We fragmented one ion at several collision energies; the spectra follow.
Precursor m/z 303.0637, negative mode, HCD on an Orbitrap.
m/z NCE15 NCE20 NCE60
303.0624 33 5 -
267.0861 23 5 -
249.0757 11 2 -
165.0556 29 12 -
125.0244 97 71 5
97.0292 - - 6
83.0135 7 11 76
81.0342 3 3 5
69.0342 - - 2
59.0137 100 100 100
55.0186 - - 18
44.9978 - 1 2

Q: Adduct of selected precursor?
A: [M+Cl]-
Q: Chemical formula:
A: C13H16O6
Q: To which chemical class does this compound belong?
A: Gamma butyrolactones
Q: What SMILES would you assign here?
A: O=C1CC(O)C(C(O)C(O)C(O)c2ccccc2)O1
Q: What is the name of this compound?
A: (4R,5S)-4-hydroxy-5-[(1S,2R,3R)-1,2,3-trihydroxy-3-phenylpropyl]oxolan-2-one
Q: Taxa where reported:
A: Goniothalamus cardiopetalus
